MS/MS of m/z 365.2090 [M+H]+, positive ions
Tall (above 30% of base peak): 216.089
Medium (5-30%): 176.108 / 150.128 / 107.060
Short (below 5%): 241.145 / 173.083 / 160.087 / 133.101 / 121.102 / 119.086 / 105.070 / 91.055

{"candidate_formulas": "C18H33ClO5 (+0.2 ppm), C17H33FN2OS2 (-0.3 ppm), C20H24N6O (+1.5 ppm), C14H26F2N6O3 (-4.7 ppm), C17H34ClN2O2P (-8.0 ppm); 43 CHNOPSFCl formulas within 10 ppm", "formula": "C20H24N6O", "precursor_ion": "C20H25N6O+", "smiles": "Cc1cc(C)nc(-n2nccc2NC(=O)N2CC3C4C=CC(CC4)C3C2)n1", "instrument": "Bruker timsTOF Pro 2", "collision_energy": "40 eV", "ccs": "189.9"}
